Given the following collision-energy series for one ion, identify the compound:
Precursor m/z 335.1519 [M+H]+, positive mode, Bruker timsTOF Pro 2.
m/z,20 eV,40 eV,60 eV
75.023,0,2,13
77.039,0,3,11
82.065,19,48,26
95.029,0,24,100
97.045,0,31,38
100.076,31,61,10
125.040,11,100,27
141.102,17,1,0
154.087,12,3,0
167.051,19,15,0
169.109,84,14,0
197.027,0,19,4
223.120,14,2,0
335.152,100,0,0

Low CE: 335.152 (C16H20FN4O3+) most intense. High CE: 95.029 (C6H4F+) most intense.
Fragments	169.109 C7H13N4O+, 167.051 C9H8FO2+, 125.040 C7H6FO+, 100.076 C5H10NO+, 97.045 C6H6F+, 95.029 C6H4F+, 82.065 C5H8N+, 77.039 C6H5+
Formula	C16H19FN4O3
Smiles	O=C(CCOc1ccc(F)cc1)N1CCC(O)(Cn2ccnn2)C1
